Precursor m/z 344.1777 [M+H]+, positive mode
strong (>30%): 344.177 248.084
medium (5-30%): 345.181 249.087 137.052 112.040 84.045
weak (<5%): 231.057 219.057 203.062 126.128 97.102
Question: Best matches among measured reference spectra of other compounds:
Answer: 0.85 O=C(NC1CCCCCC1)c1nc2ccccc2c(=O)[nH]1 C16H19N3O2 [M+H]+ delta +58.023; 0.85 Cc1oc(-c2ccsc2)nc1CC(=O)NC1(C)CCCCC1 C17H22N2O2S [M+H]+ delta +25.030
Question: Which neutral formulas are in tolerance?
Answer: C19H22FN3O2 (+2.4 ppm), C17H27FNO3P (-2.4 ppm), C11H26FN5O4S (+4.3 ppm); 44 CHNOPSFCl formulas within 10 ppm
Question: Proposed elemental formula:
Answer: C19H22FN3O2
Question: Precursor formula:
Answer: C19H23FN3O2+
Question: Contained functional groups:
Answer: lactam; benzene ring; aryl fluoride
Question: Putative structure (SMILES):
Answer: O=C1CC(c2nc(-c3ccc(F)cc3)no2)CN1C1CCCCCC1
Question: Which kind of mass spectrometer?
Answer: Bruker timsTOF Pro 2
Question: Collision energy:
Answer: 20 eV
Question: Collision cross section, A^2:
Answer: 187.7
